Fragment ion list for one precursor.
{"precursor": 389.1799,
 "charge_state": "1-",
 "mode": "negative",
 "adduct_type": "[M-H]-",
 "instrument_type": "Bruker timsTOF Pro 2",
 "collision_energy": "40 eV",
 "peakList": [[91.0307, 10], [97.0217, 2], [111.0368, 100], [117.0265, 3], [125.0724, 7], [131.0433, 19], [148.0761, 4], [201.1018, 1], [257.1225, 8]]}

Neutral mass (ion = [M-H]-): 389.1799 + 1.0073 = 390.1872 Da.
Taking C20H24F2N4O2 from the 90 candidates at 10 ppm (+1.1 ppm error, RDBE 10).
Annotated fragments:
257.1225 C11H15F2N4O-, loss of C9H8O
148.0761 C9H10NO-, loss of C11H13F2N3O
131.0433 C5H5F2N2-, loss of C15H18N2O2
125.0724 C6H9N2O-, loss of C14H14F2N2O
117.0265 C4H3F2N2-, loss of C16H20N2O2
111.0368 C5H4FN2-, loss of C15H19FN2O2
Substructure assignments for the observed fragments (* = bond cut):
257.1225 *N1CCC(NC(=O)Cn2ccc(C(F)F)n2)CC1
148.0761 *N(*)C(=O)CCc1ccccc1
131.0433 *Cn1ccc(C(F)F)n1
117.0265 *n1ccc(C(F)F)n1
Spectrum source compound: O=C(Cn1ccc(C(F)F)n1)NC1CCN(C(=O)CCc2ccccc2)CC1, C20H24F2N4O2.
